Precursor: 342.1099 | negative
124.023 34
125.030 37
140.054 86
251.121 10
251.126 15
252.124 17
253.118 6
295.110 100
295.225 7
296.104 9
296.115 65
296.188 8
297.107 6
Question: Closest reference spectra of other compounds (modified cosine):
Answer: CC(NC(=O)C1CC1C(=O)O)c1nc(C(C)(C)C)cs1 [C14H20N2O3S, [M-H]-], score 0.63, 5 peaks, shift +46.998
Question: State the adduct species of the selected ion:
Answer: [M-H]-
Question: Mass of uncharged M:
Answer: 343.1168
Question: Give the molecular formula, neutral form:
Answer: C17H17N3O5
Question: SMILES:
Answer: CC(=O)Nc1cccc(OCCNC(=O)c2ccc([N+](=O)[O-])cc2)c1
Question: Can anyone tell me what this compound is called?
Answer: N-[2-(3-acetamidophenoxy)ethyl]-4-nitrobenzamide
Question: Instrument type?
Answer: Bruker timsTOF Pro 2
Question: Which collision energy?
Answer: 20/40/60 eV combined
Question: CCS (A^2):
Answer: 189.6
